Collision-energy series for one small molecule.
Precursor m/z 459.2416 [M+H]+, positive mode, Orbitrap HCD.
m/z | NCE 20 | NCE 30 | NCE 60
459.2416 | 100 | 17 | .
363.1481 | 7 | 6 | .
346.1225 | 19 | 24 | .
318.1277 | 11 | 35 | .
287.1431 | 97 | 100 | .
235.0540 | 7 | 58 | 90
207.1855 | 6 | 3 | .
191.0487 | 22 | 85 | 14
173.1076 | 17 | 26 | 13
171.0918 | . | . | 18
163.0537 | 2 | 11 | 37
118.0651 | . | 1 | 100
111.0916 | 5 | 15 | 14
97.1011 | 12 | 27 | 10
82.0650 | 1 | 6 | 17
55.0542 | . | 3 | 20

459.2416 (C24H35N4O3S+) is most intense at low collision energy but is overtaken by 118.0651 (C8H8N+) at high collision energy.
Q: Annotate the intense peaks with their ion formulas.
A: 346.1225 C17H20N3O3S+, 191.0487 C6H11N2O3S+, 173.1076 C11H13N2+, 171.0918 C11H11N2+, 163.0537 C5H11N2O2S+, 118.0651 C8H8N+, 111.0916 C6H11N2+, 97.1011 C7H13+
Q: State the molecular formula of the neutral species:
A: C24H34N4O3S
Q: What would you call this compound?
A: N-cycloheptyl-1-[(3,5-dimethyl-1-phenyl-1H-pyrazol-4-yl)sulfonyl]piperidine-4-carboxamide
Q: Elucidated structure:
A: Cc1nn(-c2ccccc2)c(C)c1S(=O)(=O)N1CCC(C(=O)NC2CCCCCC2)CC1
